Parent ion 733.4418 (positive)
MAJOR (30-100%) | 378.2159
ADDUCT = [2M+Na]+
NEUTRAL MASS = 355.2260
FORMULA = C21H29N3O2
INSTRUMENT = Bruker timsTOF Pro 2
COLLISION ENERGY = 20 eV
CCS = 265.9
